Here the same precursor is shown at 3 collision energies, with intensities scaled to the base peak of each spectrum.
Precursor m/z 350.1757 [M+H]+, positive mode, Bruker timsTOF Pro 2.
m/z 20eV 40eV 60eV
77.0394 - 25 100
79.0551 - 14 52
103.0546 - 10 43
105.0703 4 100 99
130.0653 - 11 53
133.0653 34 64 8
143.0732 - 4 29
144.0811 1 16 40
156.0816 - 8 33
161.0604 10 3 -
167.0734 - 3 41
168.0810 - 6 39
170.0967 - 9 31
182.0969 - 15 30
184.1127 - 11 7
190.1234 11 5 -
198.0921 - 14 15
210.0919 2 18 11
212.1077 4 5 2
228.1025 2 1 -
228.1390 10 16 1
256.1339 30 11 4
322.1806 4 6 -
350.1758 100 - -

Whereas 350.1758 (C22H24NO3+) is the most intense fragment under gentle conditions, 77.0394 (C6H5+) prevails under harsh ones.
Can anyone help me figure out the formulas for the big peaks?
256.1339 C16H18NO2+, 228.1390 C15H18NO+, 210.0919 C14H12NO+, 198.0921 C13H12NO+, 190.1234 C12H16NO+, 184.1127 C13H14N+, 182.0969 C13H12N+, 170.0967 C12H12N+
Top-ranked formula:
C22H23NO3
Structure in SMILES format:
O=C(N1CC2(CCOCC2)c2ccccc21)C1(Oc2ccccc2)CC1
